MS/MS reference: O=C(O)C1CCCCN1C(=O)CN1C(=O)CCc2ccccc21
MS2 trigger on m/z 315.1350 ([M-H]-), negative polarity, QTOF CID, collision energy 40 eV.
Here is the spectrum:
strong (>30%): 128.0714 [C6H10NO2-] 186.0554 [C11H8NO2-]
medium (5-30%): 158.0620 [C10H8NO-] 168.0430 146.0577 146.0615 [C9H8NO-] 132.0459 [C8H6NO-]
weak (<5%): 157.0543 [C10H7NO-]
